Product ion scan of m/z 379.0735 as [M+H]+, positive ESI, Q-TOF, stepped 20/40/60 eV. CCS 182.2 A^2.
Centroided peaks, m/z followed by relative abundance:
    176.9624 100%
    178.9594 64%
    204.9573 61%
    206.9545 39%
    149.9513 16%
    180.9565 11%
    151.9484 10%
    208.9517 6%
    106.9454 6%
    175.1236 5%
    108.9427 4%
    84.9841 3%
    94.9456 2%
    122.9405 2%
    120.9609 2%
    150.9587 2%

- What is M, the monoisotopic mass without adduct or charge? 378.0650
- Molecular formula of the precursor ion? C17H17Cl2N4O2+
- Peak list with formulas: 204.9573 C6H3Cl2N2O2+; 176.9624 C5H3Cl2N2O+; 175.1236 C11H15N2+
- Note: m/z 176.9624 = C5H3Cl2N2O+
- Precursor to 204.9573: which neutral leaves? C11H14N2
- Which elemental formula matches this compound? C17H16Cl2N4O2
- Unsaturation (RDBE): 11
- What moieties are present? amide, nitrile, benzene ring, aryl chloride
- Proposed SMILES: Cc1ccc(N(CCC#N)C(=O)Cn2ncc(Cl)c(Cl)c2=O)cc1C
